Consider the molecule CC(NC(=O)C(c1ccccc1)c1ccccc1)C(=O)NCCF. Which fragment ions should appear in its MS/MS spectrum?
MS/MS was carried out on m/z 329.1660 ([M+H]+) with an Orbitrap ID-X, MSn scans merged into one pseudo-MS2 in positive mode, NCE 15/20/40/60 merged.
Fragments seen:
>30%: m/z 44.050,167.086,266.118
5-30%: m/z 135.093,152.062,165.070,166.078,238.123
